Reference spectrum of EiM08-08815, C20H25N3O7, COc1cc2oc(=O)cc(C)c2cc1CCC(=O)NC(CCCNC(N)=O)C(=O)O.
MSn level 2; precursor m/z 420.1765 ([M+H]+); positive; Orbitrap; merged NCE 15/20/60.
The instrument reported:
above 30% of base peak: 203.0702	403.1499
5-30%: 70.0650	113.0709	145.0648	173.0598	175.0755	245.0807
below 5%: 115.0865	159.0765	217.0861	420.1766
